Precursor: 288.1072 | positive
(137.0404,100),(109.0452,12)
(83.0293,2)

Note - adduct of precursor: [M+H]+
Neutral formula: C13H18FNO3S
What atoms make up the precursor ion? C13H19FNO3S+
Assign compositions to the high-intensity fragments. 137.0404 C8H6FO+, 109.0452 C7H6F+
m/z 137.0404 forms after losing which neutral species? C5H13NO2S
Notable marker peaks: 109.0452 = fluorobenzyl
Proposed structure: CC(C)(CNC(=O)c1ccc(C)cc1F)S(C)(=O)=O
Instrument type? Bruker timsTOF Pro 2
Collision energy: 40 eV
Collision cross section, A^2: 159.3
